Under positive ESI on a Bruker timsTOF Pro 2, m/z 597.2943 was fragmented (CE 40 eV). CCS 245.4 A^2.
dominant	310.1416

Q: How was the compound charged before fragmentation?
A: [2M+Na]+
Q: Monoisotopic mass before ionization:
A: 287.1521
Q: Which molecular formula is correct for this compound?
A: C17H21NO3
Q: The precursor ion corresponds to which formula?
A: C34H42N2NaO6+
